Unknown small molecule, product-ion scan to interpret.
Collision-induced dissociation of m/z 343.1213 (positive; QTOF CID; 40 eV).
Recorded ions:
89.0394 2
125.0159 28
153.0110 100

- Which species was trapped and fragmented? [M+H]+
- What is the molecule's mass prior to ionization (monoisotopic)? 342.1135
- Elemental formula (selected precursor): C19H20ClN2O2+
- Product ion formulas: 153.0110 C8H6ClO+, 125.0159 C7H6Cl+
- Ion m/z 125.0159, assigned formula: C7H6Cl+
- Precursor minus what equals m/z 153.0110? C11H14N2O
- Do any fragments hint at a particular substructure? 125.0159 = chlorobenzyl
- Neutral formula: C19H19ClN2O2
- Unsaturation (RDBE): 11
- Does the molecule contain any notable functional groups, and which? amide, benzene ring, aryl chloride
- 2D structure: CC(=O)N1CCCN(C(=O)c2ccc(C)c(Cl)c2)c2ccccc21
